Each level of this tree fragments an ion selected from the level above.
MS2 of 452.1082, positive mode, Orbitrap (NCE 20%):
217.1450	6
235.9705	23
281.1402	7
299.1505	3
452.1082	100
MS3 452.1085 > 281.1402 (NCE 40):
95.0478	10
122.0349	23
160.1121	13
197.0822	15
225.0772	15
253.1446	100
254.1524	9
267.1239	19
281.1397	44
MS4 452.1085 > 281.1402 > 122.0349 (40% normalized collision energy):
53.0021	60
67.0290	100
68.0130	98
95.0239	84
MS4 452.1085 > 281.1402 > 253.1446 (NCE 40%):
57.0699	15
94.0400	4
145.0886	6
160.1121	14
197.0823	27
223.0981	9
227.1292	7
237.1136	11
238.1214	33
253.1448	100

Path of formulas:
C22H23BrN5O+ -(C6H6BrN)-> C16H17N4O+ -(CO)-> C15H17N4+
- What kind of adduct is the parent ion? [M+H]+
- what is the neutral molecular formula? C22H22BrN5O
- Elucidated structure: C(C)(C)(C)c1ccc(-c2nc3nc(CNc4ccc(Br)cc4)cc(=O)n3[nH]2)cc1
- Identify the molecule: 5-{[(4-BROMOPHENYL)AMINO]METHYL}-2-(4-TERT-BUTYLPHENYL)-4H,7H-[1,2,4]TRIAZOLO[1,5-A]PYRIMIDIN-7-ONE
